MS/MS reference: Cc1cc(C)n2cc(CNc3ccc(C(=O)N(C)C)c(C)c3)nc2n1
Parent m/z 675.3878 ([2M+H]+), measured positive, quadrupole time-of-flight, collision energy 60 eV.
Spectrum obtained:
Strong	160.088 [C9H10N3+], 293.140 [C17H17N4O+]
Medium	265.145 [C16H17N4+]
Weak	338.196 [C19H24N5O+], 281.177, 170.062
CCS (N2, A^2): 253.5
